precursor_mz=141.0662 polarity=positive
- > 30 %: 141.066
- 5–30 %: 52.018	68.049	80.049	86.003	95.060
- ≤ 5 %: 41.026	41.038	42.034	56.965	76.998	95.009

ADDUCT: [M+H]+
CANDIDATE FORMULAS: C6H8N2O2 (+2.5 ppm)
FORMULA: C6H8N2O2
FRAGMENTS: 95.060 C5H7N2+; 80.049 C5H6N+; 52.018 C3H2N+
SMILES: CCc1ncc(C(=O)O)[nH]1
NAME: 2-Ethyl-1H-imidazole-4-carboxylic acid
INSTRUMENT: Orbitrap ID-X
COLLISION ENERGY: NCE 20/60 merged
